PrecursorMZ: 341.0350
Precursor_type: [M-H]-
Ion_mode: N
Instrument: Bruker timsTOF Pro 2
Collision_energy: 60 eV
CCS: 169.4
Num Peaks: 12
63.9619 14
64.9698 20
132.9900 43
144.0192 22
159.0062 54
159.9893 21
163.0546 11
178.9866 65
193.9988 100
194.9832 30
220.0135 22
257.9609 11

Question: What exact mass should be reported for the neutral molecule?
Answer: 342.0417
Question: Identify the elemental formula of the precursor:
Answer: C12H13ClF3N2O2S-
Question: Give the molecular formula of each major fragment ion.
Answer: 144.0192 C7H3F3-, 64.9698 HO2S-, 63.9619 O2S-
Question: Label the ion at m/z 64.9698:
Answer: HO2S-
Question: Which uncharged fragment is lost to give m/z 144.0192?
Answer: C5H10ClN2O2S
Question: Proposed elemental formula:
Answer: C12H14ClF3N2O2S
Question: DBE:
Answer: 5
Question: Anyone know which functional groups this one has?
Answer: secondary amine; sulfonamide; benzene ring; piperidine; trifluoromethyl; aryl chloride
Question: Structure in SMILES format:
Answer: O=S(=O)(NC1CCNCC1)c1ccc(Cl)c(C(F)(F)F)c1
